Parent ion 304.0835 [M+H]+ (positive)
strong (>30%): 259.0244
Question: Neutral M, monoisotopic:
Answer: 303.0752
Question: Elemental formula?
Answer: C16H17NOS2
Question: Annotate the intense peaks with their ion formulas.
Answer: 259.0244 C14H11OS2+
Question: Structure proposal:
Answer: Cc1sc(CN(C)C)c2c1C(=O)c1ccccc1CS2
Question: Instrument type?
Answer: Orbitrap ID-X
Question: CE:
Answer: NCE 15
